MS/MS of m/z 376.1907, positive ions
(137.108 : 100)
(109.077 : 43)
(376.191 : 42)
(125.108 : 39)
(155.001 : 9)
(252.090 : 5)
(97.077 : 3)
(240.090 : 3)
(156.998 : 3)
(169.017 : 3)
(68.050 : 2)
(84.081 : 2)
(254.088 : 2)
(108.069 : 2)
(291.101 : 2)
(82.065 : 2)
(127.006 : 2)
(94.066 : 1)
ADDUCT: [M+H]+
NEUTRAL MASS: 375.1826
FORMULA: C19H26ClN5O
GROUPS: amide; pyridine; piperidine; pyrazole; aryl chloride
SMILES: CCn1nc(C)c(CNc2ncc(C(=O)N3CCCCC3)cc2Cl)c1C
INSTRUMENT: Bruker timsTOF Pro 2
COLLISION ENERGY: 20/40/60 eV combined
CCS: 199.4
